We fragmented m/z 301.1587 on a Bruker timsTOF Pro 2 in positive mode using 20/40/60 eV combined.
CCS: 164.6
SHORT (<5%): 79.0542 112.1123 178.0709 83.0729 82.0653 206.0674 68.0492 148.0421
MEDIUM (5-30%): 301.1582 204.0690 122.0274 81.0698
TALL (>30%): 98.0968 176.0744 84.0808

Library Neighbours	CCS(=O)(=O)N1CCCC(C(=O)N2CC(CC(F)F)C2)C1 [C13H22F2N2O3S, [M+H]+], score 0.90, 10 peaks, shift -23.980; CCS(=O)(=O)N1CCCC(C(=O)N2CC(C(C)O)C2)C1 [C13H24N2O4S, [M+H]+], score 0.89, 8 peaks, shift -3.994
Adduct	[M+H]+
Formula	C14H24N2O3S
Precursor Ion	C14H25N2O3S+
Smiles	CCS(=O)(=O)N1CCCC(C(=O)NC2(C3CC3)CC2)C1
